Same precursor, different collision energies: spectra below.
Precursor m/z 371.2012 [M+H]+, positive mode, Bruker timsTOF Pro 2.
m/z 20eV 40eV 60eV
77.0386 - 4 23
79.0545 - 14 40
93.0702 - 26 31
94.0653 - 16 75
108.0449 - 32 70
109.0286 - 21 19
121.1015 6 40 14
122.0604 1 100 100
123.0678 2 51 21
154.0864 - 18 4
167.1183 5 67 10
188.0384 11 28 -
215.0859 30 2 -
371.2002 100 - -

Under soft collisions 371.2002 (C18H31N2O4S+) leads; under hard collisions 122.0604 (C7H8NO+) leads.
fragments: 188.0384 C7H10NO3S+, 167.1183 C9H15N2O+, 123.0678 C7H9NO+, 122.0604 C7H8NO+, 121.1015 C9H13+, 108.0449 C6H6NO+, 94.0653 C6H8N+, 93.0702 C7H9+
formula: C18H30N2O4S
smiles: CN(C)C(=O)C1CCS(=O)(=O)C12CN(C(=O)CCCC1CCCC1)C2
